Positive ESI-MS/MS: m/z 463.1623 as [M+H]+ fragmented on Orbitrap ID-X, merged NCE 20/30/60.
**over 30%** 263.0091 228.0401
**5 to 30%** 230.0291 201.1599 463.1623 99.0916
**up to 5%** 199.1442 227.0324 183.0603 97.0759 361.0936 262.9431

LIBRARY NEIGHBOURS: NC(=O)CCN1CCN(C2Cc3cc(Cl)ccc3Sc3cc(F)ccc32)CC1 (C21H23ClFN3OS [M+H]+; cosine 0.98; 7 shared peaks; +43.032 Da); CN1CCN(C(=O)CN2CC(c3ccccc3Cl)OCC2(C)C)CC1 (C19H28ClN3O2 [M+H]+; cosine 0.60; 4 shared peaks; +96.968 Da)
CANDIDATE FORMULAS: C10H27F4N8O4PS (+0.1 ppm), C12H25F3N10O2S2 (-1.1 ppm), C24H28ClFN2O2S (+1.3 ppm), C20H30O10S (-2.0 ppm), C14H26ClF3N8O2S (+2.2 ppm); 143 CHNOPSFCl formulas within 5 ppm
FORMULA: C24H28ClFN2O2S
FRAGMENTS: 263.0091 C14H9ClFS+; 230.0291 C14H8ClF+; 228.0401 C14H9FS+; 201.1599 C10H21N2O2+; 99.0916 C5H11N2+
SMILES: Fc1ccc2c(c1)Sc1ccc(Cl)cc1CC2N1CCN(CCC2OCCCO2)CC1
